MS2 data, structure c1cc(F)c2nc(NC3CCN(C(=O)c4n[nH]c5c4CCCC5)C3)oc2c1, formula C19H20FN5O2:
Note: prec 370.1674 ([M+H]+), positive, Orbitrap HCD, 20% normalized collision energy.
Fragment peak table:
-----
(370.1662, 1.00)
(222.1037, 0.84)
(218.1291, 0.12)
(204.0655, 0.08)
(167.0813, 0.18)
(149.0708, 0.18)
-----
